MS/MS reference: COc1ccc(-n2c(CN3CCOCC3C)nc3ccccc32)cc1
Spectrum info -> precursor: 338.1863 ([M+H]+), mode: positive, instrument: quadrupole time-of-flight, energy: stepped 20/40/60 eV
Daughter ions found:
114.092 59 C6H12NO+
193.077 13 C13H9N2+
206.085 69 C14H10N2+
222.079 17 C14H10N2O+
237.103 100 C15H13N2O+
338.187 66 C20H24N3O2+
Ion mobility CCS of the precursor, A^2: 185.4
